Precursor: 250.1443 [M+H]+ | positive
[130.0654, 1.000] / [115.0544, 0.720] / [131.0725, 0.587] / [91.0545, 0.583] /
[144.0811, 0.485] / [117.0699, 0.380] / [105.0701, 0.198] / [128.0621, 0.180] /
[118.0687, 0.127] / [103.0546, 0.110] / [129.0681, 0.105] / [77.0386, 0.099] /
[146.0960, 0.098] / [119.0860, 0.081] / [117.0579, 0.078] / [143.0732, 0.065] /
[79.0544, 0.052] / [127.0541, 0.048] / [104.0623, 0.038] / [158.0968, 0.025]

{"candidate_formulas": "C7H19N7OS (-0.6 ppm), C14H19NO3 (+2.1 ppm), C12H21F2NS (+3.0 ppm), C12H16FN5 (-7.8 ppm), C7H16FN7O2 (+8.3 ppm); 8 CHNOPSFCl formulas within 10 ppm", "formula": "C14H19NO3", "precursor_ion": "C14H20NO3+", "fragments": "144.0811 C10H10N+; 131.0725 C6H11O3+; 130.0654 C9H8N+; 128.0621 C10H8+; 117.0699 C9H9+; 115.0544 C9H7+; 105.0701 C8H9+; 91.0545 C7H7+", "diagnostic_ions": "91.0545 = benzyl/tropylium; 77.0386 = phenyl", "smiles": "Cc1ccccc1C1CN(C(C)C(=O)O)CCO1", "name": "2-[2-(2-methylphenyl)morpholin-4-yl]propanoic acid", "instrument": "Bruker timsTOF Pro 2", "collision_energy": "60 eV", "ccs": "157.3"}
